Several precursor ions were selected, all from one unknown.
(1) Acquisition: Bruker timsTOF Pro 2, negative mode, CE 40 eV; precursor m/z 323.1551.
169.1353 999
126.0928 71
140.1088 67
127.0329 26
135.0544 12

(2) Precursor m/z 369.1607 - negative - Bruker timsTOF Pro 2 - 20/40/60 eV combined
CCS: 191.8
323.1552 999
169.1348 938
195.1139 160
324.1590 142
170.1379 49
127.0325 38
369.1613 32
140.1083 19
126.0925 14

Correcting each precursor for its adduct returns 324.1624 from 323.1551 as [M-H]-; 324.1625 from 369.1607 as [M+HCOO]-.
Formula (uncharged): C15H24N4O2S
What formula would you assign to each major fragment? from the [M-H]- precursor, 169.1353 C9H17N2O-; 140.1088 C8H14NO-; 126.0928 C7H12NO-
Output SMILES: C(NC(=O)NCCNC(=O)CC1CCCC1)c1scnc1C
